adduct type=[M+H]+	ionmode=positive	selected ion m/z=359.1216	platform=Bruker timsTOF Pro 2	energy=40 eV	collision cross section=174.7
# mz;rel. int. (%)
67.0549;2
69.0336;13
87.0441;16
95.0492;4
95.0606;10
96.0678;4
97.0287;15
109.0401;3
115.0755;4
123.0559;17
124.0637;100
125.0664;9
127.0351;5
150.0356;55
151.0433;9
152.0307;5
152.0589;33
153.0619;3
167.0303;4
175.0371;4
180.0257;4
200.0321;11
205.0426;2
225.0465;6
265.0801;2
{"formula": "C16H17F3N2O4", "fragments": "225.0465 C10H7F2N2O2+; 97.0287 C5H5O2+; 95.0606 C5H7N2+; 87.0441 C4H7O2+; 69.0336 C4H5O+", "name": "2-(3-ethoxyoxolan-3-yl)-5-{[2-(trifluoromethyl)phenoxy]methyl}-1,3,4-oxadiazole", "smiles": "CCOC1(c2nnc(COc3ccccc3C(F)(F)F)o2)CCOC1"}
